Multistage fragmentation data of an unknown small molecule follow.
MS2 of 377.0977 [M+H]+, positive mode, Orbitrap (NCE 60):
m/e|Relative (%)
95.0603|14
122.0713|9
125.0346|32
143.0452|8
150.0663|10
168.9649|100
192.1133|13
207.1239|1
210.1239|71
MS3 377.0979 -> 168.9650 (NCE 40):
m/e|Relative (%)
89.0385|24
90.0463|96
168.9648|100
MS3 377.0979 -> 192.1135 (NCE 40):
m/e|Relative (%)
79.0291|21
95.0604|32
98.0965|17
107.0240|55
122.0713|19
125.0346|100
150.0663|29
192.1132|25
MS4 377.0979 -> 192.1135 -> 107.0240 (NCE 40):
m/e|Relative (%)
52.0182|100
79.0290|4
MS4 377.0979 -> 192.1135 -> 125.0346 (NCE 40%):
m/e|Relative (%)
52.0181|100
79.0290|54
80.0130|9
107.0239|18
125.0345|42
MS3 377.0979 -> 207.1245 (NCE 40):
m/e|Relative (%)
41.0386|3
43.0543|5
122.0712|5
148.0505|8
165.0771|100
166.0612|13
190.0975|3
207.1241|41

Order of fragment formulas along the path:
C17H22BrN4O+ -(C10H16N4O)-> C7H6Br+
C17H22BrN4O+ -(C7H8BrN)-> C10H14N3O+ -(C5H11N)-> C5H3N2O+
C17H22BrN4O+ -(C7H7Br)-> C10H15N4O+
1. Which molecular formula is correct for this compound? C17H21BrN4O
2. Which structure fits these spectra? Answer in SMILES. CCCN1CCn2cc(C(=O)NCc3ccc(Br)cc3)nc2C1
3. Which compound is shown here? N-[(4-BROMOPHENYL)METHYL]-7-PROPYL-5H,6H,7H,8H-IMIDAZO[1,2-A]PYRAZINE-2-CARBOXAMIDE
